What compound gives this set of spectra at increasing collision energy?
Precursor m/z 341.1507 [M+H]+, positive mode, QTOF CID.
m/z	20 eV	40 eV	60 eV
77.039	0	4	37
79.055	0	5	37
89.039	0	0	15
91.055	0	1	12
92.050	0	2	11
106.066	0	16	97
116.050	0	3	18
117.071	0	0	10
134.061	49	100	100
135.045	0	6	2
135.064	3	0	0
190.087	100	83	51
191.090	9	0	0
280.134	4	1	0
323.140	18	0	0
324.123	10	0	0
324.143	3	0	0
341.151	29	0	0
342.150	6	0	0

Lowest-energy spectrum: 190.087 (C11H12NO2+) on top. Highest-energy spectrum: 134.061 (C8H8NO+) on top.
FRAGMENTS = 324.123 C19H18NO4+, 323.140 C19H19N2O3+, 190.087 C11H12NO2+, 134.061 C8H8NO+, 116.050 C8H6N+, 106.066 C7H8N+, 92.050 C6H6N+, 91.055 C7H7+
FORMULA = C19H20N2O4
SMILES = NC(=O)c1cccc(COC(=O)c2cc3c([nH]c2=O)CCCCC3)c1
NAME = (3-carbamoylphenyl)methyl 2-oxo-1H,2H,5H,6H,7H,8H,9H-cyclohepta[b]pyridine-3-carboxylate
